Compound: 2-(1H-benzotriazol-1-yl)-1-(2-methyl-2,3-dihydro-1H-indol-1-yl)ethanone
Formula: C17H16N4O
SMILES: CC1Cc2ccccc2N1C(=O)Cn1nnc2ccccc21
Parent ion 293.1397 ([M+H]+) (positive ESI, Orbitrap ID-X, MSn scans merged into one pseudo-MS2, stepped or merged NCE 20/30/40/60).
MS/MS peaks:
strong (>30%): 130.065 [C9H8N+] 146.097 [C10H12N+] 174.091 [C11H12NO+] 293.140 [C17H17N4O+]
medium (5-30%): 91.054 [C7H7+] 117.057 [C8H7N+] 118.065 [C8H8N+] 131.073 [C9H9N+]
